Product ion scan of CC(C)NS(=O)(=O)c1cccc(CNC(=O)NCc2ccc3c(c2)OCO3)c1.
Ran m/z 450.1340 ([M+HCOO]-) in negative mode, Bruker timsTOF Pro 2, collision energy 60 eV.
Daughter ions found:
**high (> 30 %)** 122.029 [C3H8NO2S-] 147.092 [C9H11N2-] 185.039 [C7H9N2O2S-] 198.060 [C9H12NO2S-] 225.070 [C10H13N2O2S-] 227.087
**mid (5–30 %)** 63.963 [O2S-] 64.971 [HO2S-] 91.019 [C6H3O-] 118.067 [C8H8N-] 121.077 [C7H9N2-] 146.024 163.125 170.028 [C7H8NO2S-] 211.017 [C8H7N2O3S-] 253.064 [C11H13N2O3S-]
